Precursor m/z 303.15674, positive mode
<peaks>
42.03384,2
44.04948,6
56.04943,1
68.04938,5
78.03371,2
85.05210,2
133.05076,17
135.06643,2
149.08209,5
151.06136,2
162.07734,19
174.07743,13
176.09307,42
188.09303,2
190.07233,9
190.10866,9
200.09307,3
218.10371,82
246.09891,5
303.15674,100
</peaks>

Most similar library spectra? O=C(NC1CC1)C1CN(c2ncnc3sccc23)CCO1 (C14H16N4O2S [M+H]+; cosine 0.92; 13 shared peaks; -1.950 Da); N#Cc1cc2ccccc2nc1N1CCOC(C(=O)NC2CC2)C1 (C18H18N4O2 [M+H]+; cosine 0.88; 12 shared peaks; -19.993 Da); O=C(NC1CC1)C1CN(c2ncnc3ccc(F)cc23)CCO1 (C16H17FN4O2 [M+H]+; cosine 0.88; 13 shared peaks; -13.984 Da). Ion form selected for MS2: [M+H]+. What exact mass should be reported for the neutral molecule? 302.1491. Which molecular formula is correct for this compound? C14H18N6O2. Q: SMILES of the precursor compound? Cn1ncc2c(N3CCOC(C(=O)NC4CC4)C3)ncnc21. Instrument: Orbitrap ID-X, MSn scans merged into one pseudo-MS2. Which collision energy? stepped or merged NCE 20/40/45/60.
